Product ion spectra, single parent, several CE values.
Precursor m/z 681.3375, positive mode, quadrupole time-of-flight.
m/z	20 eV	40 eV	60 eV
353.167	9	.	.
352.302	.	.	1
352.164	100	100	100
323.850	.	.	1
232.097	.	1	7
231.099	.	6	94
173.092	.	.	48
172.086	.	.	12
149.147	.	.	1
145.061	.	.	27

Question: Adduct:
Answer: [2M+Na]+
Question: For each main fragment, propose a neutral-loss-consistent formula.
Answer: 352.164 C18H23N3NaO3+, 172.086 C10H10N3+
Question: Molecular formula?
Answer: C18H23N3O3
Question: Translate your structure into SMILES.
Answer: COC(=O)C1CCc2nnc(COc3cc(C)ccc3C)n2CC1
